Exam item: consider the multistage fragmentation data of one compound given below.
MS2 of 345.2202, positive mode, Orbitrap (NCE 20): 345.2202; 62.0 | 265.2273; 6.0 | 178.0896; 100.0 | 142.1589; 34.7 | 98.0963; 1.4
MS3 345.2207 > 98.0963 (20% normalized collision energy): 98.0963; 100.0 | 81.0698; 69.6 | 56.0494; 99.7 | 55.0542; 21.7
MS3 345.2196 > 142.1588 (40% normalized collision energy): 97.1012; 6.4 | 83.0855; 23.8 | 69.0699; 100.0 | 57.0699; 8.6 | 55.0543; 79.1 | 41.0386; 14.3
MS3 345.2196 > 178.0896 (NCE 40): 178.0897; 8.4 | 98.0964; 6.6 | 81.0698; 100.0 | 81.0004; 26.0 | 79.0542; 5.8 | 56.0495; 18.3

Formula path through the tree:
C17H33N2O3S+ -(C11H21NO3S)-> C6H12N+
C17H33N2O3S+ -(C8H13NO3S)-> C9H20N+
C17H33N2O3S+ -(C10H17NO)-> C7H16NO2S+
Adduct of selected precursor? [M+H]+
Formula: C17H32N2O3S
Putative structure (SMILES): CC1CCCCC1CCNC(=O)NC1CCCC(S(C)(=O)=O)C1
